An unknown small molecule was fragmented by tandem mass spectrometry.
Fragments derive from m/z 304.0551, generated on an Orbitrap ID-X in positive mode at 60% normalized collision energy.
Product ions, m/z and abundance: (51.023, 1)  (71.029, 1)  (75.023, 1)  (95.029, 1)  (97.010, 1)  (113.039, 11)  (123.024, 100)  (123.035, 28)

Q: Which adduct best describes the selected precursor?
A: [M+H]+
Q: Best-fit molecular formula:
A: C14H10FN3O2S
Q: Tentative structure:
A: O=C(Nc1nnc(Cc2cccs2)o1)c1ccc(F)cc1
